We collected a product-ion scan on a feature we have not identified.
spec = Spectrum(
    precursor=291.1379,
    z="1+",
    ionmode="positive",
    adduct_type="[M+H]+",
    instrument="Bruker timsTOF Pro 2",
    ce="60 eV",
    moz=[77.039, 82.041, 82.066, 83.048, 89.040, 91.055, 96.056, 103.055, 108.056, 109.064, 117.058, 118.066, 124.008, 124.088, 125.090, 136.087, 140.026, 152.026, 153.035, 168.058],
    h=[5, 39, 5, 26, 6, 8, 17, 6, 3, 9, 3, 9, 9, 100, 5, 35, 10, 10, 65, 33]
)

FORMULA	C15H19ClN4
NAME	3-chloro-4-ethyl-N-({5H,6H,7H,8H-[1,2,4]triazolo[4,3-a]pyridin-3-yl}methyl)aniline
SMILES	CCc1ccc(NCc2nnc3n2CCCC3)cc1Cl
